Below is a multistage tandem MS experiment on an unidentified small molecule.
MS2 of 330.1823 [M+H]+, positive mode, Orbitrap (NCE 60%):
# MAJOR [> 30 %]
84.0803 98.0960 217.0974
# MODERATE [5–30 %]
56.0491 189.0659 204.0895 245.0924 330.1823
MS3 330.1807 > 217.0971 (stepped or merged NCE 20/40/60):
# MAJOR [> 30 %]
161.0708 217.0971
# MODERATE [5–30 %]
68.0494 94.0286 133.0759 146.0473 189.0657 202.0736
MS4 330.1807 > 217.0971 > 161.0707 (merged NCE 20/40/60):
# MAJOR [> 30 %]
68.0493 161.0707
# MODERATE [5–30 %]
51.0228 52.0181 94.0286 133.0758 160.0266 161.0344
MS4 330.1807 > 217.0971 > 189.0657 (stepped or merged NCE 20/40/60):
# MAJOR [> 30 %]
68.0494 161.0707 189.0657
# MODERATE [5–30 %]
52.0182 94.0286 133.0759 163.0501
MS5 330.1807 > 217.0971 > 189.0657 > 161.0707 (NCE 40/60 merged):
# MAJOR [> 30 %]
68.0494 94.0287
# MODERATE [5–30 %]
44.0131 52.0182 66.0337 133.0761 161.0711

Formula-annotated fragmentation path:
C18H24N3O3+ -(C6H11NO)-> C12H13N2O2+ -(C3H4O)-> C9H9N2O+
C18H24N3O3+ -(C6H11NO)-> C12H13N2O2+ -(C2H4)-> C10H9N2O2+ -(CO)-> C9H9N2O+
Formula: C18H23N3O3
Smiles: CCc1nc2cc3c(cc2n1CC(=O)N1CCCCC1)OCCO3
